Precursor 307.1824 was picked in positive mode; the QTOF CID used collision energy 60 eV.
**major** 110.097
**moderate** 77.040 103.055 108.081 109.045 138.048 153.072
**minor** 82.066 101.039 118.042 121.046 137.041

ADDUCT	[M+H]+
FORMULA	C17H23FN2O2
SMILES	C12(C(=O)NC(C)c3ccc(F)c(OC)c3)CCCN1CCC2
